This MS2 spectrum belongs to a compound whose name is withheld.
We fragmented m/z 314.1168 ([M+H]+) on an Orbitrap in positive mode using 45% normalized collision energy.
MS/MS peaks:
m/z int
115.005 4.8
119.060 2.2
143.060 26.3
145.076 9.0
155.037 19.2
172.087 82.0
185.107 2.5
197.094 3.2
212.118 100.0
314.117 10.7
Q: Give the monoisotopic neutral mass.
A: 313.1094
Q: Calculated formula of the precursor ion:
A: C16H17ClN5+
Q: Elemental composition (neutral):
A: C16H16ClN5
Q: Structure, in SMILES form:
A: c12ccccc1nc(N1CC(Cn3cc(Cl)cn3)C1)c(C)n2
